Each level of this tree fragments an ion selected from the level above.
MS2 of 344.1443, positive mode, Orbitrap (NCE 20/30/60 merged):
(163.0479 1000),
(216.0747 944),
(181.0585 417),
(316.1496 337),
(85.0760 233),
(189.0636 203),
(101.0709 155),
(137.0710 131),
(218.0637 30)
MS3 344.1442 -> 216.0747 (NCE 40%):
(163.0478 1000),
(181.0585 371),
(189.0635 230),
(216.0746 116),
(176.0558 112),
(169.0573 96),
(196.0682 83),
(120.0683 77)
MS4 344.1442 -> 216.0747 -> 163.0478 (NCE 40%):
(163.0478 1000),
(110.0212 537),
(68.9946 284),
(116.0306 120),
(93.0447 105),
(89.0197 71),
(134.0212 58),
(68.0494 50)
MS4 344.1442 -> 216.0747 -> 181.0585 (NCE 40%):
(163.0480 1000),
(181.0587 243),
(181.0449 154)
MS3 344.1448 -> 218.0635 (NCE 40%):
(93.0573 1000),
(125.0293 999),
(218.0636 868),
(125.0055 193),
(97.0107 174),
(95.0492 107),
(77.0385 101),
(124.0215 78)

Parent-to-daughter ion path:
C13H17F3N7O+ -(C6H10N2O)-> C7H7F3N5+
What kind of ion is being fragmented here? [M+H]+. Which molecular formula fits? C13H16F3N7O. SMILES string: Cn1nc(Cn2cc(CN3CCNC(=O)C3)nn2)cc1C(F)(F)F.
